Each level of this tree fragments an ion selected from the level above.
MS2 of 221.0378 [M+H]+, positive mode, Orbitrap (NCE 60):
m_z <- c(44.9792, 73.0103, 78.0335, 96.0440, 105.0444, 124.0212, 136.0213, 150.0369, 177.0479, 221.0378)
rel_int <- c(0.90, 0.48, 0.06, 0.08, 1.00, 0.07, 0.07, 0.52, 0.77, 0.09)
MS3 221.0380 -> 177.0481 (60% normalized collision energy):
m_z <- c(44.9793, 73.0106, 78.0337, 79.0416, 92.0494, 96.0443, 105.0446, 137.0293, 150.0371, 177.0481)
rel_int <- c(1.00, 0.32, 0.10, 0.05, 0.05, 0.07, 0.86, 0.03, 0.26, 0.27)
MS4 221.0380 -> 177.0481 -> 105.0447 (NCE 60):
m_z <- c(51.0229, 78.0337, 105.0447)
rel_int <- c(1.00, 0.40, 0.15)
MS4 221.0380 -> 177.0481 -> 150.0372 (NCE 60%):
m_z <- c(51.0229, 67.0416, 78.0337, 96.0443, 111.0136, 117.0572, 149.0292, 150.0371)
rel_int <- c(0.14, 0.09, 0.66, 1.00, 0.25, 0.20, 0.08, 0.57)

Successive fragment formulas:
C10H9N2O2S+ -(CO2)-> C9H9N2S+ -(CHN)-> C8H8NS+
Formula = C10H8N2O2S
Smiles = Cc1nc(-c2cccnc2)sc1C(=O)O
